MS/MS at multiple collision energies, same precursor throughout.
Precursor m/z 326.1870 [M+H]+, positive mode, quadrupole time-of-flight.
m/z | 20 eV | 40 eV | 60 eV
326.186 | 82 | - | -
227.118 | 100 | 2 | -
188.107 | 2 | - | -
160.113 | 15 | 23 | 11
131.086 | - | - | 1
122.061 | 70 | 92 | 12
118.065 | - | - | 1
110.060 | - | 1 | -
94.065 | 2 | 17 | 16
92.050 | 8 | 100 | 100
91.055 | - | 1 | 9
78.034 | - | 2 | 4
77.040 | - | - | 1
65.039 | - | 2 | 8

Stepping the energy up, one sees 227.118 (C14H15N2O+) lose its lead to 92.050 (C6H6N+).
Q: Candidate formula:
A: C19H23N3O2
Q: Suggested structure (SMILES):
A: COc1ncccc1CNC(C(=O)N1CCCC1)c1ccccc1
Q: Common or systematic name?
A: 2-{[(2-methoxypyridin-3-yl)methyl]amino}-2-phenyl-1-(pyrrolidin-1-yl)ethan-1-one
